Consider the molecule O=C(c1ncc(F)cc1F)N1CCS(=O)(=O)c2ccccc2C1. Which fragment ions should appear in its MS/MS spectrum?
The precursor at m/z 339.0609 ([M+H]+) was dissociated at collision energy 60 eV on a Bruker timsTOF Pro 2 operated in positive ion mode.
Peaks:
114.015 ... 100, 128.029 ... 5, 141.025 ... 41, 142.012 ... 5, 185.051 ... 6
Ion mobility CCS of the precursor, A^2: 166.8
